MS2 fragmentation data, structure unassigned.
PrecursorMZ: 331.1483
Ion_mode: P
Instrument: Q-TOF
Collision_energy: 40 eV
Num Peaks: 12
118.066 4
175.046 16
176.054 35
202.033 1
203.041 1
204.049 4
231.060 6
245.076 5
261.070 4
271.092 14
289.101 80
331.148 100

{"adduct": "[M+H]+", "formula": "C18H22N2O2S", "smiles": "Cc1cnccc1-c1ccc(C(=O)N2CCC(OC(C)C)C2)s1"}
